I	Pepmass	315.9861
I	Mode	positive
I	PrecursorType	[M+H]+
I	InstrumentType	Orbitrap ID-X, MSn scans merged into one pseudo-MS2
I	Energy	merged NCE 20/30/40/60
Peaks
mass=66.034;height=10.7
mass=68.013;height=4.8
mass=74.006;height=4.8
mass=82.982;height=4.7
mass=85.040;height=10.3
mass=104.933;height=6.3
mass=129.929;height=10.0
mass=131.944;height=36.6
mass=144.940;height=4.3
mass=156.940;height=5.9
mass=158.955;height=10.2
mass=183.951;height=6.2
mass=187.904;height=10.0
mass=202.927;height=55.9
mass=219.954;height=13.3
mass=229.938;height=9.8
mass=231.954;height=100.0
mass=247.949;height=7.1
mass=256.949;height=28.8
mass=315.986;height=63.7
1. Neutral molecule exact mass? 314.9789
2. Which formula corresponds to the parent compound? C9H10BrN5OS
3. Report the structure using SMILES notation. CSc1ncc(Br)c(NCc2nnc(C)o2)n1
